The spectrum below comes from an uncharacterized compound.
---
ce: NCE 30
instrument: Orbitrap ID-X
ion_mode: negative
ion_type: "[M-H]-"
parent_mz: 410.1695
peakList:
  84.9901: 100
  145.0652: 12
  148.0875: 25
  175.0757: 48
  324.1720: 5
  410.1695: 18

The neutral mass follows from [M-H]- as 410.1695 + 1.0073 = 411.1768 Da.
Taking C20H24F3N3O3 from the 58 candidates at 5 ppm (-0.5 ppm error, RDBE 9).
Fragments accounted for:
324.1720 C19H22N3O2-, loss of CHF3O
175.0757 C11H11O2-, loss of C9H12F3N3O
148.0875 C8H10N3-, loss of C12H13F3O3
145.0652 C10H9O-, loss of C10H14F3N3O2
84.9901 CF3O-, loss of C19H23N3O2
Observed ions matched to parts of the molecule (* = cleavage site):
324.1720 *c1cccc(C2(NC(=O)CCc3cnn(C)c3C)CCOCC2)c1
175.0757 *Oc1cccc(C2(*)CCOCC2)c1
84.9901 *OC(F)(F)F
Verdict: Cc1c(CCC(=O)NC2(c3cccc(OC(F)(F)F)c3)CCOCC2)cnn1C (formula C20H24F3N3O3).
Heads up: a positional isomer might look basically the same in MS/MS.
